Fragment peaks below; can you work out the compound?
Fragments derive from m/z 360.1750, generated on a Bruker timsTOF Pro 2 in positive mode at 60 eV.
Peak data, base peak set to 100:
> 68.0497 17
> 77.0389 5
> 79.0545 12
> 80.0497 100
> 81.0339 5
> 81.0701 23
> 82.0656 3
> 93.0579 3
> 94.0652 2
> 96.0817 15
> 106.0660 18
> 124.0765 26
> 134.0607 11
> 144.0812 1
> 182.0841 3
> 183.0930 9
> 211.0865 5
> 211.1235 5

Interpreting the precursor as [M+H]+ gives M = 360.1750 - 1.0073, i.e. 359.1677 Da.
Mass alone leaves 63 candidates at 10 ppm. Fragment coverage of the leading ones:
C17H30NO3PS -1.9 ppm, 100%
C18H30ClNO2S -2.4 ppm, 99%
C19H25N3O2S +2.7 ppm, 100%
C17H27FNO4P +4.3 ppm, 100%
Parsimony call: C19H25N3O2S (+2.7 ppm, RDBE 9) beats C17H30NO3PS, which covers the fragments equally but needs more heteroatom kinds.
So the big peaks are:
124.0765 C7H10NO+, loss of C12H16N2OS
106.0660 C7H8N+, loss of C12H18N2O2S
81.0701 C6H9+, loss of C13H17N3O2S
80.0497 C5H6N+, loss of C14H20N2O2S
68.0497 C4H6N+, loss of C15H20N2O2S
Cleaved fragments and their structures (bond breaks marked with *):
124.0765 *C(=O)C1CC2CCC1N2
106.0660 *Nc1cccc(*)c1C
80.0497 *CC1CCC(*)N1
68.0497 *C1CCC(*)N1
Structure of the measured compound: rac-(1R,2R,4S)-N-[2-methyl-3-(thiomorpholine-4-carbonyl)phenyl]-7-azabicyclo[2.2.1]heptane-2-carboxamide, C19H25N3O2S, Cc1c(NC(=O)C2CC3CCC2N3)cccc1C(=O)N1CCSCC1.
